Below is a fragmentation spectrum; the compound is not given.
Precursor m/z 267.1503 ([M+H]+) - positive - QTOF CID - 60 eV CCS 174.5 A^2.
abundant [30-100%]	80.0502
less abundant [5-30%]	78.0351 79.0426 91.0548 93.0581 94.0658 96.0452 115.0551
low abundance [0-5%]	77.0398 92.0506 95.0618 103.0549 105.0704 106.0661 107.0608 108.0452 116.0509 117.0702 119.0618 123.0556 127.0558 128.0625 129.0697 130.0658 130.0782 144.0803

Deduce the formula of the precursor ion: C17H19N2O+. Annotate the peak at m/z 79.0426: C5H5N+. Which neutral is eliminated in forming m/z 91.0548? C10H12N2O. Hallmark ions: 91.0548 = benzyl/tropylium. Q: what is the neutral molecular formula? C17H18N2O. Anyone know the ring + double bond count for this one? 10. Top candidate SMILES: O=C(c1ccncc1)N1CCC(c2ccccc2)CC1.
